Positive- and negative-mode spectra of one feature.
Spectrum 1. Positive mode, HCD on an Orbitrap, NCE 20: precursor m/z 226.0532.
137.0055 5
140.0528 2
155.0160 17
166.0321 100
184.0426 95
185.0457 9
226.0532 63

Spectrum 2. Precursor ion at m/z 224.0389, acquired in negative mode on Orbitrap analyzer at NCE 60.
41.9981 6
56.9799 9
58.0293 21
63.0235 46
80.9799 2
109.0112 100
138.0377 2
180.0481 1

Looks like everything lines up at 225.0459 from 226.0532 as [M+H]+; 225.0462 from 224.0389 as [M-H]- neutral.
1. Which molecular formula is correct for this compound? C10H11NO3S
2. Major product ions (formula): from the [M+H]+ precursor, 184.0426 C8H10NO2S+, 166.0321 C8H8NOS+, 155.0160 C7H7O2S+, 137.0055 C7H5OS+
3. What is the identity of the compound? 5-acetyl-4H,5H,6H,7H-thieno[3,2-c]pyridine-2-carboxylic acid
4. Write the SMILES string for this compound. N1(C(C)=O)CCc2sc(C(=O)O)cc2C1
